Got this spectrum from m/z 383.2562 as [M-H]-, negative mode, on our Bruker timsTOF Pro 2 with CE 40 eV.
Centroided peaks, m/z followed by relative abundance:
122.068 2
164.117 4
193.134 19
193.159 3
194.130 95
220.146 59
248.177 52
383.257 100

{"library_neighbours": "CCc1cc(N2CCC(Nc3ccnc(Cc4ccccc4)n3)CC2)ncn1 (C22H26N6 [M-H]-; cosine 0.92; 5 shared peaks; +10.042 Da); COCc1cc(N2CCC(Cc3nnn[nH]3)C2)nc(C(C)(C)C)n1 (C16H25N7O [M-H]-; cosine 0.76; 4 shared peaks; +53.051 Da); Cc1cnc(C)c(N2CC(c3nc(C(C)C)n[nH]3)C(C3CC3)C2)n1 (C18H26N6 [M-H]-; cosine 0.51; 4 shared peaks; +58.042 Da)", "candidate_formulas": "C21H32N6O (-0.7 ppm), C20H36N2O5 (+2.7 ppm), C18H33FN6O2 (-3.7 ppm), C24H36N2S (+9.3 ppm); 30 CHNOPSFCl formulas within 10 ppm", "formula": "C21H32N6O", "smiles": "CCc1cc(N2CCC(Nc3cc(COC)nc(C(C)(C)C)n3)CC2)ncn1", "name": "2-tert-butyl-N-[1-(6-ethylpyrimidin-4-yl)piperidin-4-yl]-6-(methoxymethyl)pyrimidin-4-amine"}
